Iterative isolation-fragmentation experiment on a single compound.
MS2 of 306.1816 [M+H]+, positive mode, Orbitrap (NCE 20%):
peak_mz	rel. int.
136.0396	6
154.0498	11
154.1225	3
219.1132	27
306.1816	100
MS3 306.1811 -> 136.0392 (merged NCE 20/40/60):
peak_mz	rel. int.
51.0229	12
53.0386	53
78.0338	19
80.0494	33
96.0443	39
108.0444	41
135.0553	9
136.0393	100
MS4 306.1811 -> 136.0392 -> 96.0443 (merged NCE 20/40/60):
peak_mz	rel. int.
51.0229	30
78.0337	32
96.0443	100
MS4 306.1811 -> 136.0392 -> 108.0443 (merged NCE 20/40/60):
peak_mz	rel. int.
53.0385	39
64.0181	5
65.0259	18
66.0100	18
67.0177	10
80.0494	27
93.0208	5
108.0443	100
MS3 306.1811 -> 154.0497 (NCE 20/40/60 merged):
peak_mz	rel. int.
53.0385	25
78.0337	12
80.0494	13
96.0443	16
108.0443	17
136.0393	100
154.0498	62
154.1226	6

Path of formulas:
C16H24N3O3+ -(C9H18N2O)-> C7H6NO2+ -(C2O)-> C5H6NO+
C16H24N3O3+ -(C9H18N2O)-> C7H6NO2+ -(CO)-> C6H6NO+
1. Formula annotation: C16H23N3O3
2. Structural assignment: Cn1cccc(C(=O)NCC2(N3CCOCC3)CCC2)c1=O
